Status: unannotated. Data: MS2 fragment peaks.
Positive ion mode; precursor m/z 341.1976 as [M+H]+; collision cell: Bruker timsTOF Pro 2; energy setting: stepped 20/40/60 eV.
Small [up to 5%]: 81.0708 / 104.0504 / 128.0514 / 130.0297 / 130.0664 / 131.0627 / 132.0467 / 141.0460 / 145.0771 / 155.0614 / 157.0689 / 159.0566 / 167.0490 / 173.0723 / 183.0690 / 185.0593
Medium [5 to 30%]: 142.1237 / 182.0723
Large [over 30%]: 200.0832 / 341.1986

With [M+H]+ as the ion type, we get M = 341.1976 - 1.0073 = 340.1903.
Elemental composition C19H24N4O2 (+1.2 ppm, RDBE 10), picked from 38 formulas within 10 ppm.
Annotated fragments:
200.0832 C11H10N3O+, loss of C8H15NO
183.0690 C10H7N4+, loss of C9H18O2
182.0723 C11H8N3+, loss of C8H17NO2
155.0614 C10H7N2+, loss of C9H18N2O2
145.0771 C9H9N2+, loss of C10H16N2O2
142.1237 C8H16NO+, loss of C11H9N3O
Rough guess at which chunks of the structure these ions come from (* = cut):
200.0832 *C(=O)Nc1cn(C)nc1-c1ccccc1
155.0614 *c1cn(C)nc1-c1ccccc1
145.0771 *c1cn(*)nc1-c1ccccc1
142.1237 *N1CCOC2(CCCC2)C1
Formula C19H24N4O2 - structure Cn1cc(NC(=O)N2CCOC3(CCCC3)C2)c(-c2ccccc2)n1.
